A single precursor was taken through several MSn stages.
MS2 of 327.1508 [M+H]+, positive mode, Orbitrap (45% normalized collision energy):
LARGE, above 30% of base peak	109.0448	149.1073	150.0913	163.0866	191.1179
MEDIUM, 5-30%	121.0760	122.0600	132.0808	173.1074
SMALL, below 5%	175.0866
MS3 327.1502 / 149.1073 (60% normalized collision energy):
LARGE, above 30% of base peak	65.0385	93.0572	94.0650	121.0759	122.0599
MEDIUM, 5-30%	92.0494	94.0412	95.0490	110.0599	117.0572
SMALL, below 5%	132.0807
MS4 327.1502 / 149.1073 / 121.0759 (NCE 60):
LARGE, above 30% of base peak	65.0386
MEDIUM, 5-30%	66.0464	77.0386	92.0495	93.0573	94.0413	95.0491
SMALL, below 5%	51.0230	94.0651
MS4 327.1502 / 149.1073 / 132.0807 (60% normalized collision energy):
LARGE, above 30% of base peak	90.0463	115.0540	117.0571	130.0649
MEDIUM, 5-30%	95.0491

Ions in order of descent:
C19H20FN2O2+, minus C10H7FO2 gives C9H13N2+, minus C2H4 gives C7H9N2+
C19H20FN2O2+, minus C10H7FO2 gives C9H13N2+, minus H3N gives C9H10N+
1. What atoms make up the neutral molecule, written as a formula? C19H19FN2O2
2. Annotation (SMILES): CC(=O)Nc1cccc2c1CCCN2C(=O)Cc1cccc(F)c1
